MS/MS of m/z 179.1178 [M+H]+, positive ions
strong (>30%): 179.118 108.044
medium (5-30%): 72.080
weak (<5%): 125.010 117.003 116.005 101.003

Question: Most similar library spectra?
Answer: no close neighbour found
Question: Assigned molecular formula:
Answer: C10H14N2O
Question: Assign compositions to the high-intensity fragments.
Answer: 108.044 C6H6NO+, 72.080 C4H10N+
Question: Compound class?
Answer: Pyridinecarboxylic acids and derivatives
Question: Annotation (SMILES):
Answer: c1cncc(C(=O)N(CC)CC)c1
Question: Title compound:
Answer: Nikethamide
Question: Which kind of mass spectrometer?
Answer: Orbitrap ID-X
Question: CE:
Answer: NCE 20%
